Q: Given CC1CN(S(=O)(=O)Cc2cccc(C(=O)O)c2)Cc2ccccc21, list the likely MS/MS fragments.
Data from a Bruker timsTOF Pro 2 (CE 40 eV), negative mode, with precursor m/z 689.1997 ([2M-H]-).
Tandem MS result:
Large [> 30 %]: 344.0975
Medium [5–30 %]: 300.1076
Small [≤ 5 %]: 155.0174 199.0068 210.0598
